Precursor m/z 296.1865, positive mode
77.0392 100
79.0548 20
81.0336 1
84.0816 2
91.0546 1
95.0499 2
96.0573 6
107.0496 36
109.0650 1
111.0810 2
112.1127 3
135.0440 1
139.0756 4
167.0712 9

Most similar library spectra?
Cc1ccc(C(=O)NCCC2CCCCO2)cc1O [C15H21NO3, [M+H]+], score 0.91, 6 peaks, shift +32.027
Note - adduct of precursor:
[M+H]+
Give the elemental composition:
C16H25NO4
Label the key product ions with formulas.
167.0712 C9H11O3+; 107.0496 C7H7O+; 96.0573 C6H8O+; 79.0548 C6H7+; 77.0392 C6H5+
Proposed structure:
COC(=O)c1oc(C(C)N2CCCC(C(C)O)C2)cc1C
Can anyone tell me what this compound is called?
methyl 5-{1-[3-(1-hydroxyethyl)piperidin-1-yl]ethyl}-3-methylfuran-2-carboxylate
Instrument:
Bruker timsTOF Pro 2
Which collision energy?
60 eV
CCS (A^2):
171.4
